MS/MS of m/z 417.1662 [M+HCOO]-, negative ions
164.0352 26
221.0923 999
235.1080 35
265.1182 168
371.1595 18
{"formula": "C20H24N2O5", "rdbe": "10", "smiles": "CC(C)CC(=O)NCCn1cc(C(=O)O)c(=O)cc1C(O)c1ccccc1", "instrument": "Orbitrap ID-X", "collision_energy": "20% (normalized)"}
